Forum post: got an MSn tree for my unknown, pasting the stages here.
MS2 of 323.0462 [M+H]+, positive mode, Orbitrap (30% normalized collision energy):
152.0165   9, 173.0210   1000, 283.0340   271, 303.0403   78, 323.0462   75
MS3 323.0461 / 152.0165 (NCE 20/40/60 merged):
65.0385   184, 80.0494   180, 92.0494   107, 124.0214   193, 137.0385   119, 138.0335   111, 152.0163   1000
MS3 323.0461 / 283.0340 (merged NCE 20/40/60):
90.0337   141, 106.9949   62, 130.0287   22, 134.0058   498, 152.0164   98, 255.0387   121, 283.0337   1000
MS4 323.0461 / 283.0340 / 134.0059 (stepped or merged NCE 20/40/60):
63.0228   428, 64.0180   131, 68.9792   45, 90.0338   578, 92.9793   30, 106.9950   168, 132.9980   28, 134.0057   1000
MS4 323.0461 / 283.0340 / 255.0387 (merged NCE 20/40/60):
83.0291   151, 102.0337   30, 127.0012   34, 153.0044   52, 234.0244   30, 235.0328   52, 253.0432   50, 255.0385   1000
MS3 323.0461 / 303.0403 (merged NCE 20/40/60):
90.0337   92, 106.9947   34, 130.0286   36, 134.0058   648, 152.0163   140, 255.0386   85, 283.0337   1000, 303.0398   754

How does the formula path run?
C15H10F3N2OS+, minus F2H2 gives C15H8FN2OS+, minus C8H4FNO gives C7H4NS+
C15H10F3N2OS+, minus F2H2 gives C15H8FN2OS+, minus CO gives C14H8FN2S+
C15H10F3N2OS+, minus FH gives C15H9F2N2OS+
FORMULA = C15H9F3N2OS
SMILES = O=C(Nc1nc2ccccc2s1)c1ccccc1C(F)(F)F
NAME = N-(1,3-benzothiazol-2-yl)-2-(trifluoromethyl)benzamide
